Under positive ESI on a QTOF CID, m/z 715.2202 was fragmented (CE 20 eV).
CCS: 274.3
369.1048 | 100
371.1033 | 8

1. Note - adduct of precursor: [2M+Na]+
2. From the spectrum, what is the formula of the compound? C18H19FN2O2S
